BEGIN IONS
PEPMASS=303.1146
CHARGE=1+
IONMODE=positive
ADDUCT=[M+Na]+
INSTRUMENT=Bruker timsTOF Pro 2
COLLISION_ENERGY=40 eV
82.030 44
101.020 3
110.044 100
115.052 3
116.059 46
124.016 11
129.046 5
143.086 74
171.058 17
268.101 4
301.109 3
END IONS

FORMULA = C14H20N2O2S
SMILES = CCNC(=O)NC(=O)C(C)SCc1ccccc1C
NAME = 3-ethyl-1-(2-{[(2-methylphenyl)methyl]sulfanyl}propanoyl)urea
